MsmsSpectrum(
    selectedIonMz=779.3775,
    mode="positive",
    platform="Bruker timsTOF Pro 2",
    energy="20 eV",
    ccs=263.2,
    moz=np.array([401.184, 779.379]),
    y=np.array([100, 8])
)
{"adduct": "[2M+Na]+", "formula": "C23H26N2O3", "fragments": "401.184 C23H26N2NaO3+", "rdbe": "12"}
